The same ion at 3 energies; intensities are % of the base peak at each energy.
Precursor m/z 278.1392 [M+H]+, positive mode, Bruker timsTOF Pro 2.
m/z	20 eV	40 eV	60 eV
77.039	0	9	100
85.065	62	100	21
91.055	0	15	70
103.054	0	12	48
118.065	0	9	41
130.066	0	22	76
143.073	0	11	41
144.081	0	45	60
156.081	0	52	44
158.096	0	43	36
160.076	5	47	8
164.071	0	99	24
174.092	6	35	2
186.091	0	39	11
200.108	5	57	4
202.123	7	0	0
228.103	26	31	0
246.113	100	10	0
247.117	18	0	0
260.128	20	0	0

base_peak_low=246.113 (C14H16NO3+); base_peak_high=77.039 (C6H5+)
fragments	260.128 C15H18NO3+; 246.113 C14H16NO3+; 228.103 C14H14NO2+; 200.108 C13H14NO+; 186.091 C12H12NO+; 174.092 C11H12NO+; 164.071 C9H10NO2+; 160.076 C10H10NO+
formula	C15H19NO4
smiles	COC1(C(=O)Nc2cc(C(=O)O)c(C)cc2C)CCC1
